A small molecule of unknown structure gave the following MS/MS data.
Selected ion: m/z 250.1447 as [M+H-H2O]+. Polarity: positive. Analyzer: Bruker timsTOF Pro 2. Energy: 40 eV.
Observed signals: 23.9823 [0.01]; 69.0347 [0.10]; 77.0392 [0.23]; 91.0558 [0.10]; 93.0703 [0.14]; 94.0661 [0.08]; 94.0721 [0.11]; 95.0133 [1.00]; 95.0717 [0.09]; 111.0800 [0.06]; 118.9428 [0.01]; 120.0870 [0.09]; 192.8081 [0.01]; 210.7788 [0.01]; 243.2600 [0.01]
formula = C14H21NO4
smiles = O(CC)C1CC(O)(CNC(=O)c2ccoc2)C1(C)C
